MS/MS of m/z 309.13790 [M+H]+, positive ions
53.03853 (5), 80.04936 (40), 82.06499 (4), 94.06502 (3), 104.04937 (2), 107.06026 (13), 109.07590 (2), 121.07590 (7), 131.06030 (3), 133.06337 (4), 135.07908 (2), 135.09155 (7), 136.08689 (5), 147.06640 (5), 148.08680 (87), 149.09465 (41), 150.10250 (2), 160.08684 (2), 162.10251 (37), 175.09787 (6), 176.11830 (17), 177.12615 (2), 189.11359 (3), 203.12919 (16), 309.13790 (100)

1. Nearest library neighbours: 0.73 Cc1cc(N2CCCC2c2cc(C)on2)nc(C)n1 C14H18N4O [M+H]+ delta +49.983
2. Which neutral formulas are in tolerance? C14H20N4O2S (-0.2 ppm), C14H26ClO3P (-0.6 ppm), C14H17F5N2 (-1.8 ppm); 16 CHNOPSFCl formulas within 5 ppm
3. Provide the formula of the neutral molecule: C14H20N4O2S
4. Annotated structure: O=S(=O)(C1CC1)N1CCN(c2ncnc3c2CCC3)CC1
5. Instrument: Orbitrap ID-X, MSn scans merged into one pseudo-MS2
6. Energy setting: NCE 20/40/60 merged
